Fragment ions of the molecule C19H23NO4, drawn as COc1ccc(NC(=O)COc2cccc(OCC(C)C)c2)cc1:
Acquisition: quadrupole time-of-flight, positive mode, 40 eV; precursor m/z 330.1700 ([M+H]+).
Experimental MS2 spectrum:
>30%	93.0337	121.0649	123.0443	136.0760
5-30%	77.0387	95.0494	104.0498	109.0650	111.0442	121.0523	124.0756	133.0526	149.0477	164.0708	165.0781
<5%	65.0390	68.9972	93.0576	106.0651	108.0566
CCS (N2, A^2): 191.6
